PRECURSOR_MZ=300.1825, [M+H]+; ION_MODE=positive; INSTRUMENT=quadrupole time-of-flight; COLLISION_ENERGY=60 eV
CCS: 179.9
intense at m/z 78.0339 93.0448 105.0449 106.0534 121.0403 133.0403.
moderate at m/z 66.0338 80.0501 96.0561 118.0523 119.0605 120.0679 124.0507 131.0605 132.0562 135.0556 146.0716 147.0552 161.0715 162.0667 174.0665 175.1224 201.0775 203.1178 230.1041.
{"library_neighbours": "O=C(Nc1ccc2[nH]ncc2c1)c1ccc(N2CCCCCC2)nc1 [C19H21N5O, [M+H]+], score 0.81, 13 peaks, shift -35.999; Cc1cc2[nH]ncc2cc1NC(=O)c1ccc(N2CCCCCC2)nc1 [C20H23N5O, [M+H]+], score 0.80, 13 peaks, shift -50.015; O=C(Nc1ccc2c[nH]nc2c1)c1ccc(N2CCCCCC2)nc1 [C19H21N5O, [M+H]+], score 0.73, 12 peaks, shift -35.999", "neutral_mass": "299.1746", "formula": "C16H21N5O", "smiles": "Cn1cc(NC(=O)c2ccc(N3CCCCCC3)nc2)cn1"}
